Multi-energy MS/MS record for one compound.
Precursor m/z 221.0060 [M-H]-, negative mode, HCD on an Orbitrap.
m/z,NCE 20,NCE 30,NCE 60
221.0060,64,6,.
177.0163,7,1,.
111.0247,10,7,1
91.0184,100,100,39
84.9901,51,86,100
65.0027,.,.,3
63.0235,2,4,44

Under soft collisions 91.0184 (C6H3O-) leads; under hard collisions 84.9901 (CF3O-) leads.
Which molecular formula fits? C8H5F3O4
Compound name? 3-hydroxy-5-(trifluoromethoxy)benzoic acid
Any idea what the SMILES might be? O=C(O)c1cc(O)cc(OC(F)(F)F)c1
